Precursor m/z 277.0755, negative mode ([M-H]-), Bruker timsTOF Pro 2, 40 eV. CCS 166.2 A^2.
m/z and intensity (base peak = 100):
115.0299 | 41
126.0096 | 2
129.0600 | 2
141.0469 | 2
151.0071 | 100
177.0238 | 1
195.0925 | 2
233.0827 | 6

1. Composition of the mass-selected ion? C14H14ClN2O2-
2. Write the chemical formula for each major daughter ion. 233.0827 C13H14ClN2-; 151.0071 C7H4ClN2-; 115.0299 C7H3N2-
3. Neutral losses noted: CO2 (carbon dioxide) to 233.0827
4. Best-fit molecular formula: C14H15ClN2O2
5. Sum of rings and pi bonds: 8
6. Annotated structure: CC1(C(=O)O)CCN(c2c(Cl)cccc2C#N)CC1
7. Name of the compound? 1-(2-chloro-6-cyanophenyl)-4-methylpiperidine-4-carboxylic acid
